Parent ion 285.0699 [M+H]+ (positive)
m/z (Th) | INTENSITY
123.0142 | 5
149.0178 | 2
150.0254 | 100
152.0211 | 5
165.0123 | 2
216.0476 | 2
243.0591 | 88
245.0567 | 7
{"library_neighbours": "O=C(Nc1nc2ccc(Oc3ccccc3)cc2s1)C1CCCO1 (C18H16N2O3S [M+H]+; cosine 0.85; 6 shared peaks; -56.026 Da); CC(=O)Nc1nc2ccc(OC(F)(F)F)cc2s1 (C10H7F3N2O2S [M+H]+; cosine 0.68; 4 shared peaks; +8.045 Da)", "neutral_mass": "284.0619", "formula": "C15H12N2O2S", "fragments": "243.0591 C13H11N2OS+; 150.0254 C7H6N2S+; 123.0142 C6H5NS+", "neutral_losses": "C2H2O (ketene) to 243.0591", "smiles": "CC(=O)Nc1nc2ccc(Oc3ccccc3)cc2s1", "name": "N-(6-phenoxy-1,3-benzothiazol-2-yl)acetamide", "instrument": "Bruker timsTOF Pro 2", "collision_energy": "40 eV", "ccs": "167.1"}
